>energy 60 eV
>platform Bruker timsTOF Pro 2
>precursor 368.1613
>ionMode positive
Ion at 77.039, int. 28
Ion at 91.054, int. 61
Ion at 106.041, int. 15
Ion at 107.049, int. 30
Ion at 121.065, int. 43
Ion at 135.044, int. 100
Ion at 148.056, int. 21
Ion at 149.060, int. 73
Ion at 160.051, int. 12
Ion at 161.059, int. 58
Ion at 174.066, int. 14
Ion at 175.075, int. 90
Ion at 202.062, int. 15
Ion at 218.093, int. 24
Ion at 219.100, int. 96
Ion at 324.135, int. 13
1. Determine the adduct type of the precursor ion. [M+H]+
2. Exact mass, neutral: 367.1532
3. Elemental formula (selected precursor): C20H22N3O4+
4. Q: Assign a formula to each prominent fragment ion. 149.060 C9H9O2+; 135.044 C8H7O2+; 121.065 C8H9O+; 107.049 C7H7O+; 91.054 C7H7+
5. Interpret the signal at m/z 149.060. C9H9O2+
6. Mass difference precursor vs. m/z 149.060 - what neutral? C11H13N3O2
7. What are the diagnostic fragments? 135.044 = methylenedioxybenzyl or methoxybenzoyl; 77.039 = phenyl
8. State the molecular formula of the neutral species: C20H21N3O4
9. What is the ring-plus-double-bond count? 12
10. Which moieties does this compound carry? amide; methoxy; benzene ring; morpholine
11. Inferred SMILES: COc1cc(C(=O)Nc2ccc3oc(N4CCOCC4)nc3c2)ccc1C
12. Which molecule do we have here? 3-methoxy-4-methyl-N-[2-(morpholin-4-yl)-1,3-benzoxazol-5-yl]benzamide
